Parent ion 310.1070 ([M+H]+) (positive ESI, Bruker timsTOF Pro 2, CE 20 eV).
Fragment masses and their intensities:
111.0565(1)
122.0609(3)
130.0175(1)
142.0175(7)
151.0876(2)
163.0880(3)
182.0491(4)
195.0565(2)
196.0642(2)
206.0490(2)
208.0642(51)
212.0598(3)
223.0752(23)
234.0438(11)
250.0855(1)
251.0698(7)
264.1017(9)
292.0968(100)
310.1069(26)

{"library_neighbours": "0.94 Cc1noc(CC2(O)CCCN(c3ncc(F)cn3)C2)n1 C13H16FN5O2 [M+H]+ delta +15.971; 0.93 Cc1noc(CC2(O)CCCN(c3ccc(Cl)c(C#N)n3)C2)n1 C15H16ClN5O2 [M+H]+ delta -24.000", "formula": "C13H16ClN5O2", "fragments": "292.0968 C13H15ClN5O+, 264.1017 C12H15ClN5+, 208.0642 C10H11ClN3+, 182.0491 C8H9ClN3+, 142.0175 C5H5ClN3+", "name": "1-(5-chloropyrimidin-2-yl)-3-[(3-methyl-1,2,4-oxadiazol-5-yl)methyl]piperidin-3-ol", "smiles": "C1CN(c2ncc(Cl)cn2)CC(O)(Cc2nc(C)no2)C1"}
